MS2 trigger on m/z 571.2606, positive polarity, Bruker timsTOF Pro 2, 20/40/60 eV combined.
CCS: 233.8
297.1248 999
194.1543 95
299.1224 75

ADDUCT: [2M+Na]+
NEUTRAL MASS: 274.1351
FORMULA: C12H22N2O3S
PRECURSOR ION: C24H44N4NaO6S2+
RDBE: 3
SMILES: NS(=O)(=O)CC1CCCN1C(=O)C1CCCCC1
